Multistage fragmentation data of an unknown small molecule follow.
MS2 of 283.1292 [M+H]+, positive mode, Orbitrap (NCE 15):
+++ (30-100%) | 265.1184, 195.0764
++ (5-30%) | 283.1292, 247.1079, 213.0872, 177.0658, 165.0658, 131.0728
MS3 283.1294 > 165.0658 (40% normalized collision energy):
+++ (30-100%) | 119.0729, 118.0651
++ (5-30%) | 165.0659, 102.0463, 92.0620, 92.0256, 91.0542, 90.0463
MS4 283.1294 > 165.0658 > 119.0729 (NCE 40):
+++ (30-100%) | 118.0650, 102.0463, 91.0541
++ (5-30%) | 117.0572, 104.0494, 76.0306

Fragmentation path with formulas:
C13H19N2O5+ -(C5H10O3)-> C8H9N2O2+ -(NO2)-> C8H9N+
FORMULA: C13H18N2O5
CLASS: Benzenoids / Benzene and substituted derivatives
SMILES: CC(C)C(=O)NC(CO)C(O)c1ccc([N+](=O)[O-])cc1
NAME: Corynecin III
